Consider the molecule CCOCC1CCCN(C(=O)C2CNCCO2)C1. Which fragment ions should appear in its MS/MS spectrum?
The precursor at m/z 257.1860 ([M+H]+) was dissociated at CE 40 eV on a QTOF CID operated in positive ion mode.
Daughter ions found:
86.0609 / 100; 96.0819 / 5; 98.0973 / 42; 110.0969 / 4; 144.1389 / 38
156.1392 / 4; 228.1601 / 9; 257.1866 / 2
Collision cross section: 161.8
